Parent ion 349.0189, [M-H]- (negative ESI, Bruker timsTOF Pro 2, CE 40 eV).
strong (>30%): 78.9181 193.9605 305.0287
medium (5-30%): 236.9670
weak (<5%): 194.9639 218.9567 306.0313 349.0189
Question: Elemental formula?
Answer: C15H15BrN2O3
Question: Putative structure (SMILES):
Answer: O=C(O)C1CCCN(C(=O)c2cc3cc(Br)ccc3[nH]2)C1
Question: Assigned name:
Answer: 1-(5-bromo-1H-indole-2-carbonyl)piperidine-3-carboxylic acid
